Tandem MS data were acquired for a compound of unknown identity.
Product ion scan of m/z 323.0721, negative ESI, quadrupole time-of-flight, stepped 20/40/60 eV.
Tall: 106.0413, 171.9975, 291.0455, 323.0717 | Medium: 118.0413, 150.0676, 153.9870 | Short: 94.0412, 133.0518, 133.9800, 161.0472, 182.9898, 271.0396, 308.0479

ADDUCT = [M-H]-
FRAGMENTS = 291.0455 C13H9ClFN4O-, 171.9975 C7H4ClFNO-, 153.9870 C7H2ClFN-, 150.0676 C7H8N3O-, 106.0413 C5H4N3-
FORMULA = C14H14ClFN4O2
RDBE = 9
GROUPS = amide; methoxy; benzene ring; pyrrolidine; aryl fluoride; aryl chloride
SMILES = COC1CC(c2ncn[nH]2)N(C(=O)c2cc(F)cc(Cl)c2)C1
